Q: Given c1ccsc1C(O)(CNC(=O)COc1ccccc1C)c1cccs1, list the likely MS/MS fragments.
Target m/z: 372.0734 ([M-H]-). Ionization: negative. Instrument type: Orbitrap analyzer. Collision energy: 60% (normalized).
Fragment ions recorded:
m/z 41.998,12 CNO-; 82.995,19; 107.049,100.
